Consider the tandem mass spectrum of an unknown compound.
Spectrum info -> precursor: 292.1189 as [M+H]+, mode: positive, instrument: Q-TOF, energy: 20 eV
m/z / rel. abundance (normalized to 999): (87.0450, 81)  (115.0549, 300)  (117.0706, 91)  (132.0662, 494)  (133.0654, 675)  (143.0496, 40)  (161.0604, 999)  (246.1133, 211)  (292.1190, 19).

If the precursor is [M+H]+, then M = 292.1189 - 1.0073 = 291.1116 Da.
Got 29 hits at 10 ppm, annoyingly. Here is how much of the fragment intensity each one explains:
C15H17NO5 +3.3 ppm, 100%
C9H18N5O4P +6.8 ppm, 90%
C8H14FN7O4 +8.6 ppm, 100%
Coverage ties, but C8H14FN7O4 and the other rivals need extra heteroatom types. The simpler C15H17NO5 is right (+3.3 ppm; RDBE 8).
Sub-formulas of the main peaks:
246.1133 C14H16NO3+, loss of formic acid (or H2O + CO) (CH2O2)
161.0604 C10H9O2+, loss of C5H9NO3
133.0654 C9H9O+, loss of C6H9NO4
132.0662 C5H10NO3+, loss of C10H8O2
115.0549 C9H7+, loss of C6H11NO5
Final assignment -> 3-(1,4-dioxane-2-amido)-2,3-dihydro-1H-indene-1-carboxylic acid, C15H17NO5, O=C(NC1CC(C(=O)O)c2ccccc21)C1COCCO1
